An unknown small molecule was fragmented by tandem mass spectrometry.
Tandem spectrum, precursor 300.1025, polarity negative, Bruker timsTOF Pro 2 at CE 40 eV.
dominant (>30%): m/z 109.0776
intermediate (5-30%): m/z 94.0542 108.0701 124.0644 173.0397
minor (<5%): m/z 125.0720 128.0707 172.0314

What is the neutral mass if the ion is [M-H]-? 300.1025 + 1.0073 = 301.1098 Da.
Formula: C12H19N3O4S, +0.5 ppm, RDBE 5 (one of 42 candidates at 10 ppm).
Assign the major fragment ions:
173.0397 C6H9N2O2S-, loss of C6H9NO2
109.0776 C6H9N2-, loss of C6H9NO4S
108.0701 C6H8N2-, loss of C6H10NO4S
94.0542 C5H6N2-, loss of C7H12NO4S
Correct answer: CC(C)c1nc(S(=O)(=O)N2C(C)CCC2C(=O)O)c[nH]1 with formula C12H19N3O4S
